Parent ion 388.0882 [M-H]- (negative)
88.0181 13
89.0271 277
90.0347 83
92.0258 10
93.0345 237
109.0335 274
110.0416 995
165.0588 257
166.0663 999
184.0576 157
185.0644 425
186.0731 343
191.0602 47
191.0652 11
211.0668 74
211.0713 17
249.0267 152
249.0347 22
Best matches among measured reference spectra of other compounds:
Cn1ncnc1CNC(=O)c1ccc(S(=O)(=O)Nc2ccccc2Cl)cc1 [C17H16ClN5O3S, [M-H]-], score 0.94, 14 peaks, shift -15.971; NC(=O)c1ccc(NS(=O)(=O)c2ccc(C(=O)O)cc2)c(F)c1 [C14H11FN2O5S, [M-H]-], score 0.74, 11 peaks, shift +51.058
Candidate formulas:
C14H21Cl2N7S (-0.4 ppm), C17H16FN5O3S (-0.8 ppm), C12H17ClFN9OS (+1.4 ppm), C15H21ClF4NO2P (+5.2 ppm); 150 CHNOPSFCl formulas within 10 ppm
Best-fit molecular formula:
C17H16FN5O3S
Report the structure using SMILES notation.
Cn1ncnc1CNC(=O)c1ccc(S(=O)(=O)Nc2ccccc2F)cc1
Instrument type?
Bruker timsTOF Pro 2
Which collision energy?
60 eV
CCS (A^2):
195.1
